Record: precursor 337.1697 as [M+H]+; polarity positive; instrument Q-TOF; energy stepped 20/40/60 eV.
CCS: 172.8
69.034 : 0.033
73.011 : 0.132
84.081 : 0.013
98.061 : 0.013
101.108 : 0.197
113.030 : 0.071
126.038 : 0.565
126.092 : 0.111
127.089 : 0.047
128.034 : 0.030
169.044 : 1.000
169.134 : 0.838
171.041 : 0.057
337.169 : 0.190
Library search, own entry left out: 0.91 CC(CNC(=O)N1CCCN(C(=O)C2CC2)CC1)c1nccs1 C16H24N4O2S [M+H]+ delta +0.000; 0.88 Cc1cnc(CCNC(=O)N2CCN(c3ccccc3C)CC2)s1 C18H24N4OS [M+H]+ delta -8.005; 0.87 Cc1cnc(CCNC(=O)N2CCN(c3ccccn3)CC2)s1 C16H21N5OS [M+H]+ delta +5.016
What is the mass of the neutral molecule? 336.1620
What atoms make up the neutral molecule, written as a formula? C16H24N4O2S
Key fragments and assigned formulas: 169.134 C9H17N2O+, 169.044 C7H9N2OS+, 126.038 C6H8NS+
Any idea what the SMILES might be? s1c(C)cnc1CCNC(=O)N1CCCN(C(=O)C2CC2)CC1
